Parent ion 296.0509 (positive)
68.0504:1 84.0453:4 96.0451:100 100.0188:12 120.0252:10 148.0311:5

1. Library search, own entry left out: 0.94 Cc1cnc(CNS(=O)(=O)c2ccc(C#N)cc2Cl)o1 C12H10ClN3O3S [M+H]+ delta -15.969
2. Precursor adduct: [M+H]+
3. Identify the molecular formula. C12H10FN3O3S
4. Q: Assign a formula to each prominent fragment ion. 120.0252 C7H3FN+, 84.0453 C4H6NO+
5. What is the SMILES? Cc1cnc(CNS(=O)(=O)c2cccc(F)c2C#N)o1
6. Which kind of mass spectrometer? Bruker timsTOF Pro 2
7. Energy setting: 60 eV
8. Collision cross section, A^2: 157.5
